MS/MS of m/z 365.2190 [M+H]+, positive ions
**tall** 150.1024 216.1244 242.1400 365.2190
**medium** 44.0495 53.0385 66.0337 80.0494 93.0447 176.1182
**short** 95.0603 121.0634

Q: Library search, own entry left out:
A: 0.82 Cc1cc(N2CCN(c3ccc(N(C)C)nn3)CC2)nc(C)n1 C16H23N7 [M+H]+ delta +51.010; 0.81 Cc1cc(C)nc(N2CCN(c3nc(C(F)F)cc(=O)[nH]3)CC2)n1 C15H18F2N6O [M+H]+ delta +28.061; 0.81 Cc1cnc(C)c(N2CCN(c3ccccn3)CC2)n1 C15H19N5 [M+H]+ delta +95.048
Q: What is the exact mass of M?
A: 364.2124
Q: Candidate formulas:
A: C19H24N8 (-1.8 ppm), C21H27F3N2 (-2.5 ppm), C16H33N2O5P (-2.7 ppm), C16H33FN4S2 (-3.7 ppm), C16H25FN8O (-5.0 ppm); 16 CHNOPSFCl formulas within 5 ppm
Q: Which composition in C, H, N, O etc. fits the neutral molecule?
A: C19H24N8
Q: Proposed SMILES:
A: Cc1cc(C)n(-c2cc(N3CCN(c4ncnc(C)c4C)CC3)ncn2)n1
Q: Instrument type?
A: Orbitrap ID-X, MSn scans merged into one pseudo-MS2
Q: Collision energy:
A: stepped or merged NCE 20/40/45/60
